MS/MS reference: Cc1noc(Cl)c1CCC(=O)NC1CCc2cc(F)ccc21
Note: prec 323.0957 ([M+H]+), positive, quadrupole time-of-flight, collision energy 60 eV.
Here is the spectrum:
# strong
135.061,115.055,133.046
# medium
109.045
# weak
83.030,89.038
